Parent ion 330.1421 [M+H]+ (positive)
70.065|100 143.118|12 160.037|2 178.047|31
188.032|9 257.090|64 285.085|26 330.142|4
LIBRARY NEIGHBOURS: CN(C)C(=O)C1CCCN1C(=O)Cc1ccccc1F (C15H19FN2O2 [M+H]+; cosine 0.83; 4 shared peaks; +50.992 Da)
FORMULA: C15H18F3N3O2
FRAGMENTS: 285.085 C13H12F3N2O2+, 257.090 C12H12F3N2O+, 188.032 C8H5F3NO+, 143.118 C7H15N2O+, 70.065 C4H8N+
GROUPS: amide, pyridine, pyrrolidine, trifluoromethyl
SMILES: CN(C)C(=O)C1CCCN1C(=O)Cc1cccc(C(F)(F)F)n1
INSTRUMENT: Orbitrap ID-X, MSn scans merged into one pseudo-MS2
COLLISION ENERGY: merged NCE 15/20/30/40/60
